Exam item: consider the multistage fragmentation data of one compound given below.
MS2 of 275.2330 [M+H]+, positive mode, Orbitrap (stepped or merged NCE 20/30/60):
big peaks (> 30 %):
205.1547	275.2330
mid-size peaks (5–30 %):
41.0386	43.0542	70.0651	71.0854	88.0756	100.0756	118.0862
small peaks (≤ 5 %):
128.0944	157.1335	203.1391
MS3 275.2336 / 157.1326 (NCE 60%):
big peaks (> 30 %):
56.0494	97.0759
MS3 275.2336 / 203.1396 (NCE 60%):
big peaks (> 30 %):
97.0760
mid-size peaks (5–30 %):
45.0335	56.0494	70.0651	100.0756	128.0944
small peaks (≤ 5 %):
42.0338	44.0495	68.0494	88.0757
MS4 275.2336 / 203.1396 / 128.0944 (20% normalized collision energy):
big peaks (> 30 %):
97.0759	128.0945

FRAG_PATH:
C14H31N2O3+, minus C6H14O2 gives C8H17N2O+
C14H31N2O3+, minus C5H12 gives C9H19N2O3+, minus C3H7O2 gives C6H12N2O+
- Formula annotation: C14H30N2O3
- Enter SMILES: CCC(C)(C)OCC(O)CN1CCN(CCO)CC1
